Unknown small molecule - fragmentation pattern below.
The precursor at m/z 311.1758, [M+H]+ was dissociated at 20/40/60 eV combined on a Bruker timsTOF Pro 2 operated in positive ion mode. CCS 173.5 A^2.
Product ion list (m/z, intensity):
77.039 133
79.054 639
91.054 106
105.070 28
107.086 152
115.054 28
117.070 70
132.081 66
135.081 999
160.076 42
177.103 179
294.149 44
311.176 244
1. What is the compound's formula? C19H22N2O2
2. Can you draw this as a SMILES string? NC(=O)C1Cc2ccccc2N(C(=O)C2C3C4CCC(C4)C23)C1
